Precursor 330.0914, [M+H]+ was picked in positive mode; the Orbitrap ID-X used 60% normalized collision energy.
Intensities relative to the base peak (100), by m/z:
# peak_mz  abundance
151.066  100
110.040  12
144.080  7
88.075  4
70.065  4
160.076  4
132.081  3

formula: C13H16FN3O4S
smiles: CN1c2ccc(F)cc2N(CC(=O)N2CCOCC2)S1(=O)=O
